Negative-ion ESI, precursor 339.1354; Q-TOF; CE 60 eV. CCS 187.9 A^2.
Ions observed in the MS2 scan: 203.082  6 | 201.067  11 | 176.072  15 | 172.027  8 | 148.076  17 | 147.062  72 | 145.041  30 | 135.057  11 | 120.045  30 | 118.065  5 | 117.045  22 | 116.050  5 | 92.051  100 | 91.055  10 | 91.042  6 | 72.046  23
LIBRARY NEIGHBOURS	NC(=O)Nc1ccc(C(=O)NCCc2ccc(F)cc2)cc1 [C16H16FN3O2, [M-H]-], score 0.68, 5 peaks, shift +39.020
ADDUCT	[M-H]-
CANDIDATE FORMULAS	C19H20N2O4 (+1.1 ppm), C9H18F6N6O (-5.7 ppm), C17H17FN6O (-6.2 ppm), C15H26ClFO5 (-7.7 ppm), C11H21FN4O7 (+9.6 ppm); 62 CHNOPSFCl formulas within 10 ppm
FORMULA	C19H20N2O4
FRAGMENTS	145.041 C8H5N2O-; 120.045 C7H6NO-; 92.051 C6H6N-
SMILES	CCC(=O)Nc1cccc(C(=O)NC(Cc2ccccc2)C(=O)O)c1
